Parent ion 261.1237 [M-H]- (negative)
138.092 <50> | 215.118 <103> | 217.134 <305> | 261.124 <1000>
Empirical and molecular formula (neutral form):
C14H18N2O3
Putative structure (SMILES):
O=C(O)CCC1CCCN(C(=O)c2cccnc2)C1
Proper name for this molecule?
3-[1-(pyridine-3-carbonyl)piperidin-3-yl]propanoic acid
MS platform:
Orbitrap ID-X
CE:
NCE 20/30/60 merged
